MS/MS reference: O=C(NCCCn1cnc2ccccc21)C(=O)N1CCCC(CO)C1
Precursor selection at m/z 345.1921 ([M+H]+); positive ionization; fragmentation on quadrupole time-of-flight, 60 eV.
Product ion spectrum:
|peak|mz|int %|annotation|
|---:|---:|---:|---:|
|1|79.055|17|C6H7+|
|2|81.070|23|C6H9+|
|3|88.040|21|C3H6NO2+|
|4|98.097|24|C6H12N+|
|5|119.061|100|C7H7N2+|
|6|142.087|13|C7H12NO2+|
|7|159.092|15|C10H11N2+|
|8|202.098|63|C11H12N3O+|
